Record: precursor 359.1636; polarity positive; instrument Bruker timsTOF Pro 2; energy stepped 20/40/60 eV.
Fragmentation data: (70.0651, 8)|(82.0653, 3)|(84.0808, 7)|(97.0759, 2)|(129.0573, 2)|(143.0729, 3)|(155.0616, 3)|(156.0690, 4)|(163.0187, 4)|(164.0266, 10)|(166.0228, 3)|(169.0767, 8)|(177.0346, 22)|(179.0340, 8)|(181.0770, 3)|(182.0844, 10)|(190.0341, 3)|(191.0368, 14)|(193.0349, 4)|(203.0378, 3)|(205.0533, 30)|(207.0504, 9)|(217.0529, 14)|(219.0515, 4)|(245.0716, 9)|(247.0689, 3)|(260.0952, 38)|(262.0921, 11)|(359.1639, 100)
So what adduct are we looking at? [M+H]+. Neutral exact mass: 358.1560. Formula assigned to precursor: C19H24ClN4O+. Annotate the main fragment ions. 260.0952 C14H15ClN3+; 217.0529 C12H10ClN2+; 205.0533 C11H10ClN2+; 191.0368 C10H8ClN2+; 182.0844 C12H10N2+; 169.0767 C11H9N2+; 164.0266 C9H7ClN+; 70.0651 C4H8N+. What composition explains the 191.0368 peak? C10H8ClN2+. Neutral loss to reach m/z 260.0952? C5H9NO. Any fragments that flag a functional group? 70.0651 = pyrrolinium (proline/pyrrolidine immonium). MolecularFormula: C19H23ClN4O. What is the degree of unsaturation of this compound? 10. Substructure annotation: amide; tertiary amine; benzene ring; pyridine; piperazine; pyrrolidine; aryl chloride. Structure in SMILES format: O=C(CN1CCN(c2ccnc3cc(Cl)ccc23)CC1)N1CCCC1.
